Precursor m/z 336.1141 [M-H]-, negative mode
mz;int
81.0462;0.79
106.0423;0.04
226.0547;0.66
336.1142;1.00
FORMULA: C14H19N5O3S
FRAGMENTS: 226.0547 C10H12NO3S-; 106.0423 C5H4N3-
SMILES: N(C(C)c1nnnn1C1CC1)S(=O)(=O)c1ccc(OCC)cc1
INSTRUMENT: Bruker timsTOF Pro 2
COLLISION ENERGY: 20/40/60 eV combined
CCS: 179.5
